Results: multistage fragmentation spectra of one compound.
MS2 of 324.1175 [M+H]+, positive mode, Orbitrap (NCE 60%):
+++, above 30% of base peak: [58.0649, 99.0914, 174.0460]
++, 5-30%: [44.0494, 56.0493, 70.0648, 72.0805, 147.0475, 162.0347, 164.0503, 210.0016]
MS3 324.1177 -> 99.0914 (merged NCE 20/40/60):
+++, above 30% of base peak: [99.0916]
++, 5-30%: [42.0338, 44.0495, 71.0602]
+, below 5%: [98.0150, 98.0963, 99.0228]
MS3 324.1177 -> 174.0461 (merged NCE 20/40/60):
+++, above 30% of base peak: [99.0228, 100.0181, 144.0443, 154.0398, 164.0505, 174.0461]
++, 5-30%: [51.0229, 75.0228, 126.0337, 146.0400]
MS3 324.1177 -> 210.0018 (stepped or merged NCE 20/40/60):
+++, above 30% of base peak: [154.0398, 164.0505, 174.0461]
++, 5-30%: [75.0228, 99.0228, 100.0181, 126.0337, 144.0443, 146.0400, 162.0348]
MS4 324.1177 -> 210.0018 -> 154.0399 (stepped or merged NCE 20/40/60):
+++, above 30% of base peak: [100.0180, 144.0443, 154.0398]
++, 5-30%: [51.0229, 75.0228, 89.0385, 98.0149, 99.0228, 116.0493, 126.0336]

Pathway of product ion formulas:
C15H19FN3O2S+ -(C10H8FNO2S)-> C5H11N2+
C15H19FN3O2S+ -(C6H14N2)-> C9H5FNO2S+
{"formula": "C15H18FN3O2S", "smiles": "c1ccc(S(=O)(=O)N2CCCNCC2C)c2c(F)cncc12", "name": "Ripasudil"}
